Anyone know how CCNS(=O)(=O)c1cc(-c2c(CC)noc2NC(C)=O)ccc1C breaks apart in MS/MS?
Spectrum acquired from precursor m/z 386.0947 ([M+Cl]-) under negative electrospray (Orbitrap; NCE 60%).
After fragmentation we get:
41.998;100.0
63.962;39.1
64.969;72.3
105.996;6.7
108.011;98.7
116.050;9.7
145.052;6.9
146.060;11.3
147.068;7.3
157.088;7.8
158.096;7.4
160.112;4.7
171.055;7.6
180.011;13.2
198.058;5.8
200.094;21.1
201.102;7.4
223.053;6.9
224.073;6.3
265.099;13.2
